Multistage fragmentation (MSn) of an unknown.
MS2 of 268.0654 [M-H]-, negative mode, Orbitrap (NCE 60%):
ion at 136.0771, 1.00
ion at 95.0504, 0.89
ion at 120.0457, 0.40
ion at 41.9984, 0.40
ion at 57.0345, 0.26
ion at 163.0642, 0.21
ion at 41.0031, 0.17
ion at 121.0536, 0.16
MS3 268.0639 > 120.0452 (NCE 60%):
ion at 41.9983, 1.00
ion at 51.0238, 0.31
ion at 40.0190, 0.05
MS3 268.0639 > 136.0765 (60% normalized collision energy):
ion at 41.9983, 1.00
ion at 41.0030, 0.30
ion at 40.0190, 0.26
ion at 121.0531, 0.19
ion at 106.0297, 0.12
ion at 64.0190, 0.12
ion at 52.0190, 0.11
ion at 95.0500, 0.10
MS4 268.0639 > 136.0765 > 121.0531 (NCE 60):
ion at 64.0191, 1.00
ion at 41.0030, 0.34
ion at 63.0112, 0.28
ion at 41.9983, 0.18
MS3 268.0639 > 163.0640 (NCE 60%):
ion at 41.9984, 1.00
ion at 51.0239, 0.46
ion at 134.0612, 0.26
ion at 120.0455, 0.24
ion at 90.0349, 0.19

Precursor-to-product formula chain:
C12H14NO4S- -(C5H8O3S)-> C7H6NO-
C12H14NO4S- -(C4H4O3S)-> C8H10NO- -(CH3)-> C7H7NO-
C12H14NO4S- -(C3H5O2S)-> C9H9NO2-
Deduce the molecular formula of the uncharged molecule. C12H15NO4S. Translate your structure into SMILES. Cc1cc(C(=O)NC2(C(=O)O)CCSC2)c(C)o1.
